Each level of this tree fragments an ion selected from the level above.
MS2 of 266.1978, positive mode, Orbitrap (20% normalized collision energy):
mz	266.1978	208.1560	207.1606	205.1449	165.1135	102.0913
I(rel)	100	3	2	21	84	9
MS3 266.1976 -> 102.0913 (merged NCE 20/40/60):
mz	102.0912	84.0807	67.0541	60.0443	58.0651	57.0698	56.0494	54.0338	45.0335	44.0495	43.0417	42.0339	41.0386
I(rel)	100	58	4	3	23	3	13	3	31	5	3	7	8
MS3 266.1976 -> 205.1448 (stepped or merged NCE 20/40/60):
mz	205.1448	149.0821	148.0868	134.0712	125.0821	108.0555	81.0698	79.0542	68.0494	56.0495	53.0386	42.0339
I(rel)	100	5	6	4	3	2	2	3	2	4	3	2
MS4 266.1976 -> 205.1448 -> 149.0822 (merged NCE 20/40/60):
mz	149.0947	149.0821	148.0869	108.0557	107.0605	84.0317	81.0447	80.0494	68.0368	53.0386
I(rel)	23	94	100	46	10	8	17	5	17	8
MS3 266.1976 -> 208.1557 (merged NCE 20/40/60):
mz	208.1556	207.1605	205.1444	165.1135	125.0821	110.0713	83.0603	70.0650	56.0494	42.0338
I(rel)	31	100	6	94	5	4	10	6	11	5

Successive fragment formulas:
C13H24N5O+ -(C8H12N4)-> C5H12NO+
C13H24N5O+ -(C2H7NO)-> C11H17N4+ -(C4H8)-> C7H9N4+
C13H24N5O+ -(C3H6O)-> C10H18N5+
Determine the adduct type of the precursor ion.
[M+H]+
Which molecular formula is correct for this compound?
C13H23N5O
Structural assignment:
Cc1nnc(N2CC(C)N(CCO)C(C)C2)nc1C
Proposed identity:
2-[(2R,6S)-4-(5,6-dimethyl-1,2,4-triazin-3-yl)-2,6-dimethylpiperazin-1-yl]ethan-1-ol
